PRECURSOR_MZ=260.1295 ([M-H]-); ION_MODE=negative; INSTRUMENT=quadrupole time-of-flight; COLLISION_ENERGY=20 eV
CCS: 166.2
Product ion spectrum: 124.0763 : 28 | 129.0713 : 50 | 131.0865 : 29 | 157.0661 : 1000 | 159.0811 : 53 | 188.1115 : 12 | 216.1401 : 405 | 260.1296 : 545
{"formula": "C15H19NO3", "groups": "carboxylic acid; amide; benzene ring", "smiles": "CCN(CC(=O)O)C(=O)C1CC1c1ccccc1C"}
